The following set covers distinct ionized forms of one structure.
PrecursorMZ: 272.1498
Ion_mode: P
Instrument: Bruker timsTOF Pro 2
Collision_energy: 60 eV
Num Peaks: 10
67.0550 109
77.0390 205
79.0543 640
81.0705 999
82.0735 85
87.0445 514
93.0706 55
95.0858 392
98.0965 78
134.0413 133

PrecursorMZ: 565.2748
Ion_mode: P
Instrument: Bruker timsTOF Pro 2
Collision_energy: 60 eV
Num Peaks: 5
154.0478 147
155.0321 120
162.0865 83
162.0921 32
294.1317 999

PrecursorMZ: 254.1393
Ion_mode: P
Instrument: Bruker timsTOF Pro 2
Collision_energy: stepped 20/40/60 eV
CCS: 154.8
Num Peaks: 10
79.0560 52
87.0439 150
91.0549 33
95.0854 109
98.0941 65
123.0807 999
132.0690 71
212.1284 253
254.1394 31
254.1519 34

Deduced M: 271.1425 from 272.1498 as [M+H]+; 271.1428 from 565.2748 as [2M+Na]+; 271.1426 from 254.1393 as [M+H-H2O]+.
Top-ranked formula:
C13H21NO5
Interpreted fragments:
from the [M+H-H2O]+ precursor, 212.1284 C11H18NO3+; 123.0807 C8H11O+; 95.0854 C7H11+; 87.0439 C4H7O2+; 79.0560 C6H7+
SMILES:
O=C(O)CC1(NC(=O)C2COCCO2)CCCCC1
What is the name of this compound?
2-[1-(1,4-dioxane-2-amido)cyclohexyl]acetic acid
